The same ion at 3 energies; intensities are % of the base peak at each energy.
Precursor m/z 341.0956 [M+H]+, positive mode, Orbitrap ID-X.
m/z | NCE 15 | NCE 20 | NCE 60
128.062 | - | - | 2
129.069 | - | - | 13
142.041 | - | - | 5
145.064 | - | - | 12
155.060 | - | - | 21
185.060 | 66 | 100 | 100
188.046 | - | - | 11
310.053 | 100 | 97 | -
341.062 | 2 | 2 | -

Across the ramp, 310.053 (C17H12NO3S+) is the base peak at the low end and 185.060 (C12H9O2+) at the high end.
1. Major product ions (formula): 310.053 C17H12NO3S+, 185.060 C12H9O2+, 145.064 C10H9O+, 129.069 C10H9+
2. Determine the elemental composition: C18H16N2O3S
3. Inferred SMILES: CNC(=O)c1ccsc1NC(=O)c1cc2ccccc2cc1OC
